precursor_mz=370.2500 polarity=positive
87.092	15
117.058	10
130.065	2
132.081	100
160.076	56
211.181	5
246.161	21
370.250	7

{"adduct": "[M+H]+", "formula": "C22H31N3O2", "fragments": "246.161 C14H20N3O+, 211.181 C12H23N2O+, 160.076 C10H10NO+, 132.081 C9H10N+, 117.058 C8H7N+, 87.092 C4H11N2+", "smiles": "O=C(CCC1CCCC1)N1CCN(C(=O)C2CCCc3cccnc32)CC1", "instrument": "Bruker timsTOF Pro 2", "collision_energy": "40 eV", "ccs": "188.2"}
